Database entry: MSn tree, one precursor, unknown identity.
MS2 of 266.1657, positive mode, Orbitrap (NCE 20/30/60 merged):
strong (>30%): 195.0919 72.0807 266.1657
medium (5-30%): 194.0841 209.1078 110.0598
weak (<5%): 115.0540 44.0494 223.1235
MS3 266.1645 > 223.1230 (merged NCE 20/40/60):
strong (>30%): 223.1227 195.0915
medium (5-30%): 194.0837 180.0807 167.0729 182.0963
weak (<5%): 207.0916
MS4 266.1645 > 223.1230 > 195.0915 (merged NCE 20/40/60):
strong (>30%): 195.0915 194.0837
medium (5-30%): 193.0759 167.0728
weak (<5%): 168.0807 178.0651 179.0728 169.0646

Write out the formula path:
C17H20N3+ -(C2H5N)-> C15H15N2+ -(C2H4)-> C13H11N2+
Adduct	[M+H]+
Formula	C17H19N3
Class	Piperazinoazepines
Name	mirtazapine
Smiles	CN1CCN2c3ncccc3Cc3ccccc3C2C1
